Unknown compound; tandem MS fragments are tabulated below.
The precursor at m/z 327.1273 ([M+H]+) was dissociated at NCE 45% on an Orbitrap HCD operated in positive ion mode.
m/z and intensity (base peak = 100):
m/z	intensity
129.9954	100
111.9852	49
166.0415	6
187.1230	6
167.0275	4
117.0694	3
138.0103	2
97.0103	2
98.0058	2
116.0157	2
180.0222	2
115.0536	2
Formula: C17H18N4OS
Smiles: CC(C)c1nc2ccccc2n1C1CN(C(=O)c2cscn2)C1
